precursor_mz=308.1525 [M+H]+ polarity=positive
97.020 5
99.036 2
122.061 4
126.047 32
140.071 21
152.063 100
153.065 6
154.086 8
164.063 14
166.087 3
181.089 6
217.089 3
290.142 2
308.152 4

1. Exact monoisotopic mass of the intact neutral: 307.1445
2. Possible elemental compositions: C14H18FN5O2 (+2.5 ppm), C13H23ClFN3O2 (-3.4 ppm), C14H26FNOS2 (+4.0 ppm), C8H20F3N5O4 (-4.9 ppm); 22 CHNOPSFCl formulas within 10 ppm
3. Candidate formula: C14H18FN5O2
4. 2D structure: CN(C)C(=O)C1CC(=O)N(C2CN(c3ncc(F)cn3)C2)C1
5. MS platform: Bruker timsTOF Pro 2
6. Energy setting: 40 eV
7. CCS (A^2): 161.9
